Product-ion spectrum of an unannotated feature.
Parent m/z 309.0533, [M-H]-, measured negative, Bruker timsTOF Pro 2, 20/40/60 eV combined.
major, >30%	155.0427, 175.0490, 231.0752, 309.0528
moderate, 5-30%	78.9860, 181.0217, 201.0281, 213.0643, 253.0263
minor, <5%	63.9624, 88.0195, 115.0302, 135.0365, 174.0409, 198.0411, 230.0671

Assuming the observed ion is [M-H]-, M is 309.0533 + 1.0073 = 310.0606 Da.
Mass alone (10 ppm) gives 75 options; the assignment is C11H13F3N2O3S, error +2.2 ppm, RDBE 5.
Breaking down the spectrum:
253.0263 C8H8F3N2O2S-, loss of C3H4O
231.0752 C10H10F3N2O-, loss of CH2O2S
201.0281 C8H4F3N2O-, loss of C3H8O2S
175.0490 C7H6F3N2-, loss of C4H6O3S
155.0427 C7H5F2N2-, loss of C4H7FO3S
Portions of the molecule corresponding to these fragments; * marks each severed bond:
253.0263 *Nc1cc(C(F)(F)F)ccc1NS(C)(=O)=O
231.0752 *Nc1ccc(C(F)(F)F)cc1NC(=O)CC
201.0281 *Nc1ccc(C(F)(F)F)cc1NC(*)=O
175.0490 *Nc1ccc(C(F)(F)F)cc1N*
The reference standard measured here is N-[2-methanesulfonamido-5-(trifluoromethyl)phenyl]propanamide, C11H13F3N2O3S, CCC(=O)Nc1cc(C(F)(F)F)ccc1NS(C)(=O)=O.
